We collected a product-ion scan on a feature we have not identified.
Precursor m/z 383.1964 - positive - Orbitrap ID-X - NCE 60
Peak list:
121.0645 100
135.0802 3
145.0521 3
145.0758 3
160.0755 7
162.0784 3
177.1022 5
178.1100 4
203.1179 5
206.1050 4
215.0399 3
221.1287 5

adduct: [M+H]+
formula: C22H26N2O4
smiles: C(Cc1ccc(OC)cc1)C(=O)Nc1ccc(OC)c(N2CCCCC2=O)c1
